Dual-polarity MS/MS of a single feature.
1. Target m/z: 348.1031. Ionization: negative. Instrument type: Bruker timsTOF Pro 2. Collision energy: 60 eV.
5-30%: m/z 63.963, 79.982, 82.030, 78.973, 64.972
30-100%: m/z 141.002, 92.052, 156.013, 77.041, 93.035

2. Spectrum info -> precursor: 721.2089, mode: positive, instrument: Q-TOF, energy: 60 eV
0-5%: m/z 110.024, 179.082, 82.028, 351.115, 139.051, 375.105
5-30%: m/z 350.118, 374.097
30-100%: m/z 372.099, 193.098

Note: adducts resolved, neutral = 349.1104 from 348.1031 as [M-H]-; 349.1098 from 721.2089 as [2M+Na]+.
1. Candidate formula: C16H19N3O4S
2. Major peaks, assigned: from the [2M+Na]+ precursor, 372.099 C16H19N3NaO4S+; 193.098 C10H13N2O2+; 179.082 C9H11N2O2+; 110.024 C5H4NO2+
3. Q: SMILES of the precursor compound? Cc1cc(C(=O)N2CCCC(NS(=O)(=O)c3ccccc3)C2)on1
4. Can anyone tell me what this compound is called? N-[1-(3-methyl-1,2-oxazole-5-carbonyl)piperidin-3-yl]benzenesulfonamide
